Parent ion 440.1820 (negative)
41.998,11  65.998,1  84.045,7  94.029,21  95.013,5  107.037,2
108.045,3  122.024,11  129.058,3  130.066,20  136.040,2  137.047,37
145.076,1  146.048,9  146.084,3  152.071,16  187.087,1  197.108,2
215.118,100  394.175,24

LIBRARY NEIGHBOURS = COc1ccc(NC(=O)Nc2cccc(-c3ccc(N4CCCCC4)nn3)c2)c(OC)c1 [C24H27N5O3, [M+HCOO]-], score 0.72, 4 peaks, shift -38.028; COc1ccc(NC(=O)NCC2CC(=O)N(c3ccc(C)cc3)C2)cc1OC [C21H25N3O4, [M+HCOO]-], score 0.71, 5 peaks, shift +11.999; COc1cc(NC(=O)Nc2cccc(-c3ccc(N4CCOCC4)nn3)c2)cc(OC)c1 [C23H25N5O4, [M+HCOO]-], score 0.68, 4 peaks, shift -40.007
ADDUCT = [M+HCOO]-
CANDIDATE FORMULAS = C20H27F2N3OS (-1.2 ppm), C22H25N3O4 (-1.8 ppm), C16H34N3O2PS2 (+2.0 ppm), C16H30ClF4NO3 (-3.1 ppm); 40 CHNOPSFCl formulas within 5 ppm
FORMULA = C22H25N3O4
FRAGMENTS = 394.175 C22H24N3O4-; 215.118 C13H15N2O-; 137.047 C7H7NO2-; 130.066 C9H8N-; 94.029 C5H4NO-
GROUPS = amide, methoxy, urea, benzene ring
SMILES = COc1cc(NC(=O)Nc2ccc3c(c2)CCCN3C(=O)C2CC2)cc(OC)c1
INSTRUMENT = Orbitrap ID-X, MSn scans merged into one pseudo-MS2
COLLISION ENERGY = merged NCE 15/20/40/60
